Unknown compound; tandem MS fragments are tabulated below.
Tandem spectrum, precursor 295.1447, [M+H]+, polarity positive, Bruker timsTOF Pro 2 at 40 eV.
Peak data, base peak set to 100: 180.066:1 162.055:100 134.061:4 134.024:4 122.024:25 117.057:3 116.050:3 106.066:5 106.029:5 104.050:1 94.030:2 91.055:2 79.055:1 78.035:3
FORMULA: C18H18N2O2
NAME: 1-cyclopropyl-3-(3-methyl-2,3-dihydro-1H-indole-1-carbonyl)-1,2-dihydropyridin-2-one
SMILES: c1(=O)c(C(=O)N2CC(C)c3ccccc32)cccn1C1CC1
